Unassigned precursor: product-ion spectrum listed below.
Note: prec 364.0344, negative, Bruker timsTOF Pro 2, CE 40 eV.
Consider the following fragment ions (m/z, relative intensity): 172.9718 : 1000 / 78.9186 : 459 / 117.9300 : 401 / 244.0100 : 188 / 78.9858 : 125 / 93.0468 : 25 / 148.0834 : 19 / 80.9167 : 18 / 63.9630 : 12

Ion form [M-H]-; neutral M computed as 364.0344 + 1.0073 = 365.0417.
The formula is C12H20BrN3O3S (+2.2 ppm, RDBE 4).
Here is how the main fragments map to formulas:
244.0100 C8H11BrN3O-, loss of C4H8O2S
172.9718 C5H6BrN2-, loss of C7H13NO3S
78.9858 CH3O2S-, loss of C11H16BrN3O
78.9186 Br-, loss of C12H19N3O3S; bromide
Answer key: 4-bromo-N,3-diethyl-N-(1-methanesulfonylpropan-2-yl)-1H-pyrazole-5-carboxamide (C12H20BrN3O3S); SMILES CCc1n[nH]c(C(=O)N(CC)C(C)CS(C)(=O)=O)c1Br
